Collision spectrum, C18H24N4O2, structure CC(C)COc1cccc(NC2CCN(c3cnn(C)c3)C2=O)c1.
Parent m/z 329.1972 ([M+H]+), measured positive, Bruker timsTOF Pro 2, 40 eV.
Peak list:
| Peak | m/z | Relative |
| :--- | :--- | :--- |
| 1 | 81.0577 | 9 |
| 2 | 95.0608 | 12 |
| 3 | 108.0560 | 16 |
| 4 | 109.0529 | 25 |
| 5 | 110.0602 | 17 |
| 6 | 110.0716 | 100 |
| 7 | 122.0716 | 11 |
| 8 | 136.0510 | 17 |
| 9 | 148.0397 | 17 |
| 10 | 148.0762 | 6 |
| 11 | 158.0606 | 5 |
| 12 | 164.0822 | 49 |
| 13 | 176.0711 | 12 |
| 14 | 192.1386 | 21 |
